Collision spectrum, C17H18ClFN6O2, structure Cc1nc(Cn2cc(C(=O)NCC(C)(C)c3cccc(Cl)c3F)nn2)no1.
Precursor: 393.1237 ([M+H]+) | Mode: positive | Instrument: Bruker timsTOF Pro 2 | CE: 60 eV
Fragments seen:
157.0213 3 C8H7ClF+
143.0060 100
137.0580 2
124.0742 4
123.0672 6
121.0444 3 C8H6F+
108.0374 5
107.0293 9
101.0386 4
97.0398 22 C4H5N2O+
95.0480 43
94.0397 3 C4H4N3+
84.0553 3 C3H6N3+
68.0370 3 C3H4N2+
68.0132 3 C3H2NO+
